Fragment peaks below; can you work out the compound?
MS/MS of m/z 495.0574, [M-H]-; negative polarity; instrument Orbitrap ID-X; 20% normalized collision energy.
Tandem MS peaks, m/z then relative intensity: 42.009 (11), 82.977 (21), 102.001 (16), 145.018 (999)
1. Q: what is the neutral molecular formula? C15H18F2N6O7S2
2. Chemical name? Flomoxef
3. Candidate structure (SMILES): COC1(NC(=O)CSC(F)F)C(=O)N2C(C(=O)O)=C(CSc3nnnn3CCO)COC21
